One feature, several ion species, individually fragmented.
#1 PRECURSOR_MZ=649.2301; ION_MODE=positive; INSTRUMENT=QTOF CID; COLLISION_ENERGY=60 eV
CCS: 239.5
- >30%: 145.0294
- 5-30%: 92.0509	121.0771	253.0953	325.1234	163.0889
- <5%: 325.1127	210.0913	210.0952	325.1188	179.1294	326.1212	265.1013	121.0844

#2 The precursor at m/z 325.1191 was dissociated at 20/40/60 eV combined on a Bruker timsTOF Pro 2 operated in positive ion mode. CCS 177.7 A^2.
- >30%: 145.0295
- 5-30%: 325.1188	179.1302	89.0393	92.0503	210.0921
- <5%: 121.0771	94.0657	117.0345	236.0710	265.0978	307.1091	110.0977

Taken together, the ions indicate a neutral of 324.1114 from 649.2301 as [2M+H]+; 324.1118 from 325.1191 as [M+H]+.
Formula: C18H16N2O4
Fragments: from the [M+H]+ precursor, 145.0295 C9H5O2+, 121.0771 C7H9N2+, 94.0657 C6H8N+, 92.0503 C6H6N+, 89.0393 C7H5+
Name: 3-[1-(1-benzofuran-3-yl)-N-[(pyridin-3-yl)methyl]formamido]propanoic acid
Smiles: O=C(O)CCN(Cc1cccnc1)C(=O)c1coc2ccccc12
